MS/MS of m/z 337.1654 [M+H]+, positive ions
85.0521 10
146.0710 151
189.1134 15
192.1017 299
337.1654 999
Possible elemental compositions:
C19H20N4O2 (-1.5 ppm), C13H25ClF4N2O (-3.1 ppm), C16H21FN4O3 (-4.9 ppm); 22 CHNOPSFCl formulas within 5 ppm
Formula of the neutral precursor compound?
C19H20N4O2
Top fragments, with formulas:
192.1017 C11H14NO2+; 146.0710 C8H8N3+
Structure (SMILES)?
Cc1ccccc1OCC(=O)NCCn1ccc(-c2ccccn2)n1
Instrument:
Orbitrap ID-X
CE:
NCE 20
